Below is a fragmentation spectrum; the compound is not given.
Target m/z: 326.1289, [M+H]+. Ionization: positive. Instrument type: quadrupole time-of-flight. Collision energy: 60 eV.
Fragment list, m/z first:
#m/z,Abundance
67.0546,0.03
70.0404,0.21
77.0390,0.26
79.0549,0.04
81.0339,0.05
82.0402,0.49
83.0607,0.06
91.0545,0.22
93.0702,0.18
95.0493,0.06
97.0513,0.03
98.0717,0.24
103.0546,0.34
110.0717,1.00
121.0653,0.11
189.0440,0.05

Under [M+H]+, neutral M equals 326.1289 - 1.0073 = 325.1216 Da.
The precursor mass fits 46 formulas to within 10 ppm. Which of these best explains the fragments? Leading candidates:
C21H15N3O +0.3 ppm, 100%
C13H19N5O3S +2.3 ppm, 100%
C14H12FN9 +5.1 ppm, 100%
Fragment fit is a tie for C13H19N5O3S and C21H15N3O. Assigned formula C13H19N5O3S (+2.3 ppm, RDBE 7).
Subformula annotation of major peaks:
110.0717 C5H8N3+, loss of C8H12N2O3S
103.0546 C8H7+, loss of C5H13N5O3S
98.0717 C4H8N3+, loss of C9H12N2O3S
82.0402 C3H4N3+, loss of C10H16N2O3S
77.0390 C6H5+, loss of C7H15N5O3S
Solution: N-[(4-ethyl-4H-1,2,4-triazol-3-yl)methyl]-2-(furan-2-yl)pyrrolidine-1-sulfonamide (C13H19N5O3S), SMILES C(NS(=O)(=O)N1CCCC1c1ccco1)c1nncn1CC.
